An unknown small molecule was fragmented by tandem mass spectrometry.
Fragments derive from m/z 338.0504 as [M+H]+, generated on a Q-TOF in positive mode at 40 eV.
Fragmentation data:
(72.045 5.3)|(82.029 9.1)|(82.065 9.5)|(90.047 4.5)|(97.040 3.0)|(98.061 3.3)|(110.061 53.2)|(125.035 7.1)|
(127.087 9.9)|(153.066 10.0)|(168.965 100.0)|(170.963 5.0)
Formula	C14H16BrN3O2
Smiles	CCc1cc(CNC(=O)NCc2cccc(Br)c2)on1
Name	1-[(3-bromophenyl)methyl]-3-[(3-ethyl-1,2-oxazol-5-yl)methyl]urea
